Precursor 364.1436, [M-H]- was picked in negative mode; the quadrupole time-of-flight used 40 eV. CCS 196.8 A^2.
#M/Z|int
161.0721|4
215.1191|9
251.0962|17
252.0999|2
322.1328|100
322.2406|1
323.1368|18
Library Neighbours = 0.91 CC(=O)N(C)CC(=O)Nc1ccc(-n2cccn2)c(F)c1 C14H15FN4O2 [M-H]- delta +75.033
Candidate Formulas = C9H17F6N9 (-0.6 ppm), C18H24ClN3O3 (+0.7 ppm), C13H24ClF4N3O2 (+4.3 ppm), C9H25F2N7O2S2 (+8.1 ppm); 72 CHNOPSFCl formulas within 10 ppm
Formula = C18H24ClN3O3
Fragments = 322.1328 C16H21ClN3O2-; 251.0962 C13H16ClN2O-; 215.1191 C13H15N2O-; 161.0721 C9H9N2O-
Neutral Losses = C2H2O (ketene) to 322.1328
Groups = amide; benzene ring; aryl chloride
Smiles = CC(=O)N(C)CC(=O)Nc1ccc(Cl)c(C(=O)NC2CCCCC2)c1
Name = 2-chloro-N-cyclohexyl-5-[2-(N-methylacetamido)acetamido]benzamide
